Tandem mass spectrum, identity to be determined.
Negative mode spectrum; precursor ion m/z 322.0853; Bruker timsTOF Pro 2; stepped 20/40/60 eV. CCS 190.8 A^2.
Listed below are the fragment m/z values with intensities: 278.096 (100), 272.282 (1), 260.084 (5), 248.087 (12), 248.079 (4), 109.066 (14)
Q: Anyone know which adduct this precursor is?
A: [M-H]-
Q: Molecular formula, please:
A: C16H18ClNO4
Q: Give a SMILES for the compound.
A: O=C(O)C(NC(=O)C1CC12CCOCC2)c1ccc(Cl)cc1
